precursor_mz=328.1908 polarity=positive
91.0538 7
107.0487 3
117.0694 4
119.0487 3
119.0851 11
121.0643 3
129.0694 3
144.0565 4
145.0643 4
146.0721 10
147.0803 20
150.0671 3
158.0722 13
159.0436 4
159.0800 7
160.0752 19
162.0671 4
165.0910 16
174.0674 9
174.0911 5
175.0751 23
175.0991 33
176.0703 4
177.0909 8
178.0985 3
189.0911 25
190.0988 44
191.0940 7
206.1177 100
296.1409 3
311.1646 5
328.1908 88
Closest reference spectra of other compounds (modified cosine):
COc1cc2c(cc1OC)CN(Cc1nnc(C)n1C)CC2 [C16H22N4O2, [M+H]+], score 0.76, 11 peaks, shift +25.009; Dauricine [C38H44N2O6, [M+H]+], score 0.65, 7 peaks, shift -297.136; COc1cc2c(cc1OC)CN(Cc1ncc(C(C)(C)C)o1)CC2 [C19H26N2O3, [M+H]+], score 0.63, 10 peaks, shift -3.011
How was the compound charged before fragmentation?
[M+H]+
Neutral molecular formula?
C20H25NO3
MS2 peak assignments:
206.1177 C12H16NO2+; 190.0988 C12H14O2+; 175.0991 C11H13NO+
What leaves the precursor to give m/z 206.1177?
C8H10O
Which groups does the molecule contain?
methoxy; secondary amine; benzene ring
Predicted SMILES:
CCc1ccc(OCC2NCCc3cc(OC)c(OC)cc32)cc1
Instrument:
Orbitrap ID-X
Energy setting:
merged NCE 20/30/60
